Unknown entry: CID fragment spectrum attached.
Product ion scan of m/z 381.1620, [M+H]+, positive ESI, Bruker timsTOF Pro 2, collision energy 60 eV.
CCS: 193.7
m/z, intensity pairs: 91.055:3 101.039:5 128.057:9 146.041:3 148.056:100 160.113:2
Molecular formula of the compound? C22H21FN2O3
Output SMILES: O=C(Cc1c[nH]c2ccc(F)cc12)N1CCC(C(=O)O)(c2ccccc2)CC1
